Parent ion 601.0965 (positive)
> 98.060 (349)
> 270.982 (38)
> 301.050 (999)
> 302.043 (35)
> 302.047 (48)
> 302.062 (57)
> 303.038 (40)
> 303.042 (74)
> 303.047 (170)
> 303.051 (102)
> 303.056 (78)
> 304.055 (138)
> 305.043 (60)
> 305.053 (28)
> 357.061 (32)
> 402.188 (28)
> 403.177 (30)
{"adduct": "[2M+H]+", "formula": "C13H14Cl2N2O2", "smiles": "Cc1c(Cl)cc(NC(=O)C2CCCC(=O)N2)cc1Cl", "instrument": "Bruker timsTOF Pro 2", "collision_energy": "stepped 20/40/60 eV", "ccs": "221.6"}
